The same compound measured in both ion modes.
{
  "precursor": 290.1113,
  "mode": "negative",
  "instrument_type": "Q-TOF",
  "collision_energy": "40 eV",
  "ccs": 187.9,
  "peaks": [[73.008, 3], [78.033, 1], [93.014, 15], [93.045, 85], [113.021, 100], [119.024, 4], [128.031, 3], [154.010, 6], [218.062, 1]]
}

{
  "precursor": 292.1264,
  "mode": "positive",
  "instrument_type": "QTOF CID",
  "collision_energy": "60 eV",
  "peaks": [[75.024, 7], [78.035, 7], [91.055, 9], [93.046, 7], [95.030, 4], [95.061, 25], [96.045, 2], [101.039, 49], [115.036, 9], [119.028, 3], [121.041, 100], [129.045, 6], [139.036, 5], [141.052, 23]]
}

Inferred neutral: 291.1186 from 290.1113 as [M-H]-, 291.1191 from 292.1264 as [M+H]+
Question: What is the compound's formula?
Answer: C15H15F2N3O
Question: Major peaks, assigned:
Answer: from the [M-H]- precursor, 119.024 C6H3N2O-; 113.021 C6H3F2-; 93.045 C5H5N2-; 93.014 C6H2F-
Question: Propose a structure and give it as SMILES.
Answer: CC(c1ccc(F)c(F)c1)N(C)C(=O)Nc1ccncc1
Question: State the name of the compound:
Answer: 1-[1-(3,4-difluorophenyl)ethyl]-1-methyl-3-(pyridin-4-yl)urea
